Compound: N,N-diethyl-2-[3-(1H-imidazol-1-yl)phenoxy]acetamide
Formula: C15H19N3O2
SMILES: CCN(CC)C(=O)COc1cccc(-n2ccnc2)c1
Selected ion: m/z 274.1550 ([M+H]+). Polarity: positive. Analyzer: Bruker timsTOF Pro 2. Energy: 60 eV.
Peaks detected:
intense (over 30%) at m/z 132.0690 [C8H8N2+],131.0609 [C8H7N2+],104.0500,161.0719 [C9H9N2O+].
moderate (5 to 30%) at m/z 173.0723 [C10H9N2O+],144.0687 [C9H8N2+],116.0501,77.0388 [C6H5+],120.0449,143.0607 [C9H7N2+],145.0763 [C9H9N2+],117.0576,107.0496 [C7H7O+],160.0637 [C9H8N2O+].
faint (up to 5%) at m/z 78.0463 [C6H6+],118.0651,134.0604,91.0549 [C7H7+],91.0420.
Ion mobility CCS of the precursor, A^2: 166.5
